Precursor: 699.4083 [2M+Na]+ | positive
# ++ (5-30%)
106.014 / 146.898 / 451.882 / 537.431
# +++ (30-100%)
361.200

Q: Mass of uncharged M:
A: 338.2107
Q: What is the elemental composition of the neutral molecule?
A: C20H26N4O
Q: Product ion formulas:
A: 361.200 C20H26N4NaO+
Q: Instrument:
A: Bruker timsTOF Pro 2
Q: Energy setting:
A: 40 eV
Q: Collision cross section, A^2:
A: 274.5
